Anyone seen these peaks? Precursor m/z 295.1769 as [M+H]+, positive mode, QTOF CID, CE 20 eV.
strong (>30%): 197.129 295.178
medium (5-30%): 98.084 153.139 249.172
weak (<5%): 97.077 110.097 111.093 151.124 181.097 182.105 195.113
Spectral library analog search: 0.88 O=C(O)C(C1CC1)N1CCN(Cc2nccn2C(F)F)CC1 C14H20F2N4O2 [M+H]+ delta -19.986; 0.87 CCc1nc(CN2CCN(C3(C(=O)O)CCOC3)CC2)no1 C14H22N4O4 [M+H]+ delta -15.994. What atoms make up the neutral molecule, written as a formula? C14H22N4O3. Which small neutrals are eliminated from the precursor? CH2O2 (formic acid (or H2O + CO)) to 249.172. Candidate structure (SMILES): CCc1nc(CN2CCN(C(C(=O)O)C3CC3)CC2)no1.
